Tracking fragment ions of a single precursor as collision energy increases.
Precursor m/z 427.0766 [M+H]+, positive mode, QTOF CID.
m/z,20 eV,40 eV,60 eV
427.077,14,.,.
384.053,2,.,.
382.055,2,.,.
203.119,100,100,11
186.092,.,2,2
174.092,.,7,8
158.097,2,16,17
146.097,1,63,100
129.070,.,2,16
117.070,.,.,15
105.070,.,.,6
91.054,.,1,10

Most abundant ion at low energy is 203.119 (C12H15N2O+); at high energy it is 146.097 (C10H12N+).
{"fragments": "203.119 C12H15N2O+, 158.097 C11H12N+, 146.097 C10H12N+, 129.070 C10H9+, 117.070 C9H9+, 91.054 C7H7+", "formula": "C20H19BrN4O2", "smiles": "NC(=O)C1(c2ccccc2)CCN(Cc2nc(-c3cccc(Br)c3)no2)C1"}
